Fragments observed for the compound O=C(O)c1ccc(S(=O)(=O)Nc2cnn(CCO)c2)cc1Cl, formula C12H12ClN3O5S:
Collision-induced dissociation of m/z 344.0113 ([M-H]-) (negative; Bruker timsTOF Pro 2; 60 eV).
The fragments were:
m/z 174.9631 : 100% / 111.0008 : 68% / 126.9951 : 8% / 75.0235 : 5% / 138.9851 : 3% / 267.9959 : 2% / 94.9945 : 2%.
Collision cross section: 163.8
